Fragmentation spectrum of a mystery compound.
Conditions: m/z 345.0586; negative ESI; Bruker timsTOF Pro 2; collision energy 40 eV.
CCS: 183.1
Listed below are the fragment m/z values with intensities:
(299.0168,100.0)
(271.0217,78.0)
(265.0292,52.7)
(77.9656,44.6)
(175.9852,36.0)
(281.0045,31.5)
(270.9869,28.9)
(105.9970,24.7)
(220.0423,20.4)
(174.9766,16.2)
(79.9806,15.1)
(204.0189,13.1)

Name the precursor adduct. [M-H]-
What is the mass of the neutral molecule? 346.0657
Formula, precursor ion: C13H17N2O5S2-
Major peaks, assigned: 299.0168 C11H11N2O4S2-, 281.0045 C11H9N2O3S2-, 271.0217 C10H11N2O3S2-, 175.9852 C5H6NO2S2-, 77.9656 NO2S-
Fragment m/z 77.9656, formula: NO2S-
What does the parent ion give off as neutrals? C2H6O (ethanol) to 299.0168, C3H6O2 (C3H6O2 (methyl acetate or propionic acid)) to 271.0217
Based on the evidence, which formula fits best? C13H18N2O5S2
How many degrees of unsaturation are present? 6
Which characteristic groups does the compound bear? ester, amide, sulfonamide, pyrrolidine, thiophene
What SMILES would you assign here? CCOC(=O)C1CCCN1C(=O)c1sc(S(N)(=O)=O)cc1C
Q: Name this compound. ethyl 1-(3-methyl-5-sulfamoylthiophene-2-carbonyl)pyrrolidine-2-carboxylate
